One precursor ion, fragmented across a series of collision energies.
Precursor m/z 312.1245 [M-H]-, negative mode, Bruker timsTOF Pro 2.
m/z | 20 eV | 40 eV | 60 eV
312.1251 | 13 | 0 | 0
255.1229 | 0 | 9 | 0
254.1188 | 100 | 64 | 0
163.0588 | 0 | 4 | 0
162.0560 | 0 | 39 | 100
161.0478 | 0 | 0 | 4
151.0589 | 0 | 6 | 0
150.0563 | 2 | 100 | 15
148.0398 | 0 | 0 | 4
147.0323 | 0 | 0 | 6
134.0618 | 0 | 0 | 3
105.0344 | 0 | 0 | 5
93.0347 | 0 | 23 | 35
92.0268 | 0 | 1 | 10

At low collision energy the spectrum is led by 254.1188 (C16H16NO2-); at high energy, 162.0560 (C9H8NO2-) takes over.
Q: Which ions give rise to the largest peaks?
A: 254.1188 C16H16NO2-; 162.0560 C9H8NO2-; 150.0563 C8H8NO2-; 93.0347 C6H5O-; 92.0268 C6H4O-
Q: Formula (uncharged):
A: C18H19NO4
Q: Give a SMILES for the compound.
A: CN(CCc1ccccc1)C(=O)c1cccc(OCC(=O)O)c1
Q: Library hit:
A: 2-{3-[methyl(2-phenylethyl)carbamoyl]phenoxy}acetic acid
